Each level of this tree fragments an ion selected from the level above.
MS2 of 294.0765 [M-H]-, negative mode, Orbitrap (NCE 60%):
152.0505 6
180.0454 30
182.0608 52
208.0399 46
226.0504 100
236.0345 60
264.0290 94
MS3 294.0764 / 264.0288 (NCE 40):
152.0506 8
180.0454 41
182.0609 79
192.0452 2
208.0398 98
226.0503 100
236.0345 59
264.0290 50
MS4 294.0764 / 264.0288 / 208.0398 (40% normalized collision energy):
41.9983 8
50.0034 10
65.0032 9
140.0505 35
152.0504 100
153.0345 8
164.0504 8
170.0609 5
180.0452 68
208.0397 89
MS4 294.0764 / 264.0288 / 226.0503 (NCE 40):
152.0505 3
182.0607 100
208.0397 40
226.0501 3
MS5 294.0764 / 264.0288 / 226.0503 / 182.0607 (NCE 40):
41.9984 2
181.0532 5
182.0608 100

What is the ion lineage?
C17H12NO4-, minus C2H6 gives C15H6NO4-, minus C2O2 gives C13H6NO2-
{"formula": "C17H13NO4", "class": "Alkaloids and derivatives > Aristolactams", "name": "Piperolactam D", "smiles": "COc1c(OC)c(O)c2c3c(cc4ccccc42)NC(=O)c13", "reported_from": "Piper kadsura, Piper caninum, Piper bantamense, Piper attenuatum and 1 more"}
